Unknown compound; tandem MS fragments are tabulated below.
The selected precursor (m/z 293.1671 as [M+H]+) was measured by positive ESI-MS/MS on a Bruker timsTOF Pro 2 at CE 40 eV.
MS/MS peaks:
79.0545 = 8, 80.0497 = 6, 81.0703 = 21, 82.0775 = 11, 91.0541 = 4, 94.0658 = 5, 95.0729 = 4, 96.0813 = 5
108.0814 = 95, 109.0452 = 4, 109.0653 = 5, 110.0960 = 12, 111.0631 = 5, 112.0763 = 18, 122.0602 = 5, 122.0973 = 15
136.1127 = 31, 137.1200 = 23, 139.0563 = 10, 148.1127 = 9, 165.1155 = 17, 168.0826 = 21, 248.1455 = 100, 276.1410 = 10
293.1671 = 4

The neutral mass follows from [M+H]+ as 293.1671 - 1.0073 = 292.1598 Da.
Candidate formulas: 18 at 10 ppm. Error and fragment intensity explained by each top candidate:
C16H21FN2O2 +3.8 ppm, 99%
C19H20N2O +7.7 ppm, 96%
C9H18F2N8O +9.1 ppm, 99%
No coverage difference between C16H21FN2O2 and C9H18F2N8O was observed; formula = C16H21FN2O2 (+3.8 ppm, RDBE 7).
Observed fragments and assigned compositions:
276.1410 C16H19FNO2+, loss of ammonia (H3N)
248.1455 C15H19FNO+, loss of formamide (or NH3 + CO) (CH3NO)
168.0826 C9H11FNO+, loss of C7H11NO
139.0563 C8H8FO+, loss of C8H14N2O
137.1200 C9H15N+, loss of C7H7FNO2
112.0763 C6H10NO+, loss of C10H12FNO
110.0960 C7H12N+, loss of C9H10FNO2
82.0775 C6H10+, loss of C10H12FN2O2
81.0703 C6H9+, loss of C10H13FN2O2
Fragmentation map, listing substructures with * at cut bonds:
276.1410 *C(=O)C12CCCC1CN(CCOc1ccc(F)cc1)C2
248.1455 *C12CCCC1CN(CCOc1ccc(F)cc1)C2
139.0563 *CCOc1ccc(F)cc1
137.1200 *CCN1CC2CCCC2(*)C1
All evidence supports C16H21FN2O2 with the connectivity C12(C(N)=O)CCCC1CN(CCOc1ccc(F)cc1)C2.
